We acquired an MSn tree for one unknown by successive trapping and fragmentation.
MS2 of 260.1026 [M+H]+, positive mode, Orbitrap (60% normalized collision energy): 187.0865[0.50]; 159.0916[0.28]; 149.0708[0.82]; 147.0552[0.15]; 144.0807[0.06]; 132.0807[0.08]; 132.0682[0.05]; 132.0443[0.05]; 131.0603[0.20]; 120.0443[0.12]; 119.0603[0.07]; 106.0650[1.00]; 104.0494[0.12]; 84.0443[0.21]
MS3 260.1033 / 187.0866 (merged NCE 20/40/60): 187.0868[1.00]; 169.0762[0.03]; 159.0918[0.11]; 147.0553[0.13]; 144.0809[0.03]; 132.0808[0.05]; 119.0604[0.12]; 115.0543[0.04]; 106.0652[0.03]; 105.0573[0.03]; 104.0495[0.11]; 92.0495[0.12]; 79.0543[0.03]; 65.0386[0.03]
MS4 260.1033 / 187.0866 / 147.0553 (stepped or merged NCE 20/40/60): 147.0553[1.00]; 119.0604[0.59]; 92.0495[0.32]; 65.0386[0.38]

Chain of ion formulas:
C13H14N3O3+, minus C2H3NO2 gives C11H11N2O+, minus C3H4 gives C8H7N2O+
Top-ranked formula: C13H13N3O3. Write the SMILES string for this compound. Nc1cccc2c1CN(C1CCC(=O)NC1=O)C2=O. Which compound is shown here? Lenalidomide.
